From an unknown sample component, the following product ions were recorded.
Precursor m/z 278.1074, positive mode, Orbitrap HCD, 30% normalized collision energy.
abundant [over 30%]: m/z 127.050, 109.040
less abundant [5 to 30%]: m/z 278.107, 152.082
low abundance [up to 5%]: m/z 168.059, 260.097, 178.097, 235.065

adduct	[M+H]+
formula	C12H15N5OS
groups	amide, aniline nitrogen, piperazine, pyrazole, thiazole
smiles	c1(C(=O)N2CCN(c3nccs3)CC2)ccn(C)n1
